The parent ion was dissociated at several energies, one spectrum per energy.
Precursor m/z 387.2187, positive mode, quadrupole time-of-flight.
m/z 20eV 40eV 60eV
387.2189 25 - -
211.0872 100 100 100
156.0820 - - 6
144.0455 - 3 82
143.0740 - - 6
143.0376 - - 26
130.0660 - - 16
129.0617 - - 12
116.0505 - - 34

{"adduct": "[M+H]+", "formula": "C24H26N4O", "smiles": "N#CCCCn1cc(C(=O)N2CCN(Cc3ccccc3)CC2)c2ccccc21"}
